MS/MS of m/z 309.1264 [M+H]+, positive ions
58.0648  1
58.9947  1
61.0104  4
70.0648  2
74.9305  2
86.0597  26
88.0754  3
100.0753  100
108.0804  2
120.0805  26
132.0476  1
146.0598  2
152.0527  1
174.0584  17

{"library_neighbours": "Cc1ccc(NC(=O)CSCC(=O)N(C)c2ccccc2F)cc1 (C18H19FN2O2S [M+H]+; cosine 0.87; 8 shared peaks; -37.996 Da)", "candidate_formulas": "C15H20N2O3S (-1.1 ppm), C13H14F2N6O (-1.9 ppm), C9H21N6O2PS (+2.2 ppm), C8H20N8OS2 (-3.3 ppm); 21 CHNOPSFCl formulas within 5 ppm", "formula": "C15H20N2O3S", "fragments": "174.0584 C7H12NO2S+; 120.0805 C8H10N+; 100.0753 C5H10NO+; 86.0597 C4H8NO+; 61.0104 C2H5S+", "smiles": "Cc1ccc(NC(=O)CSCC(=O)N2CCOCC2)cc1", "instrument": "Orbitrap ID-X", "collision_energy": "60% (normalized)"}
